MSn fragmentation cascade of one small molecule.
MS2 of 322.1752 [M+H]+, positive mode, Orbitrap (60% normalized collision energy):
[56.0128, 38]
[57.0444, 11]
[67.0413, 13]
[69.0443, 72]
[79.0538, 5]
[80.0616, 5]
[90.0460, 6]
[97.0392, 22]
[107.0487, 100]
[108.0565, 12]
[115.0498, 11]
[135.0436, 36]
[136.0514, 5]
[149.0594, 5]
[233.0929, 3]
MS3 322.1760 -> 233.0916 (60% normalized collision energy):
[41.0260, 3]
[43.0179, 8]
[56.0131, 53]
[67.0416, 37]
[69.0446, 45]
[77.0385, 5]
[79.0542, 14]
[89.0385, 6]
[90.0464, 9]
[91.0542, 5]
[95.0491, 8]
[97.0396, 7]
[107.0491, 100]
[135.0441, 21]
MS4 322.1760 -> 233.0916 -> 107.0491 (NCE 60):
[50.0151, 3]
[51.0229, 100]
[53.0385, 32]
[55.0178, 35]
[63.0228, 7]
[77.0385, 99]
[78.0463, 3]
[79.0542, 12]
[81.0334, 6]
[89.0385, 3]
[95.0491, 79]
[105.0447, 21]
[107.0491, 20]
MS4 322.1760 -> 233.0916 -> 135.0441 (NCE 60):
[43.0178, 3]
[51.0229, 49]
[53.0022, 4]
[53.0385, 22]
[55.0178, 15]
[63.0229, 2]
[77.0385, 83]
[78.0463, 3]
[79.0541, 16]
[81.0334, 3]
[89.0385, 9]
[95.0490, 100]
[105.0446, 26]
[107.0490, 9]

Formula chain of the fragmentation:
C16H24N3O4+ -(C4H11NO)-> C12H13N2O3+ -(C5H6N2O2)-> C7H7O+
C16H24N3O4+ -(C4H11NO)-> C12H13N2O3+ -(C4H6N2O)-> C8H7O2+
What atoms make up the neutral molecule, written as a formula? C16H23N3O4. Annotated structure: COc1cc(CNC(C)(C)CO)ccc1OCc1nc(C)no1.
